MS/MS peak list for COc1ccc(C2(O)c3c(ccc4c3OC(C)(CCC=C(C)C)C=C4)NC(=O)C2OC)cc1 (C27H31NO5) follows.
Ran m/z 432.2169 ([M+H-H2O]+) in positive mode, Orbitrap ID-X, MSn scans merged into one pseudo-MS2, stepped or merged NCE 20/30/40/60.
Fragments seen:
INTENSE (30-100%): 278.0813 [C17H12NO3+], 310.1076 [C18H16NO4+], 432.2174 [C27H30NO4+] | MODERATE (5-30%): 69.0696 [C5H9+], 81.0696 [C6H9+], 109.1010 [C8H13+], 178.0652 [C13H8N+], 179.0731 [C13H9N+], 207.0680 [C14H9NO+], 222.0914 [C15H12NO+], 250.0862 [C16H12NO2+], 295.0843 [C17H13NO4+], 306.1126 [C19H16NO3+], 344.1282 [C22H18NO3+], 364.1547 [C22H22NO4+], 400.1912 [C26H26NO3+]
